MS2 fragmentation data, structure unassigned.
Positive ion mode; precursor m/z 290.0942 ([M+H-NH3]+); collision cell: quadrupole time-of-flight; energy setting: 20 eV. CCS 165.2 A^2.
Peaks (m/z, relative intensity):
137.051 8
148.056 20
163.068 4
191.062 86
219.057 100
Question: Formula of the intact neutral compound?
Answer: C14H15FN4O3
Question: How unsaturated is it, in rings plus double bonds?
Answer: 9
Question: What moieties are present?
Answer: amide, benzene ring, aryl fluoride
Question: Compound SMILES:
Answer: C(N)(=O)CN(C)C(=O)CCc1nc(-c2ccc(F)cc2)no1
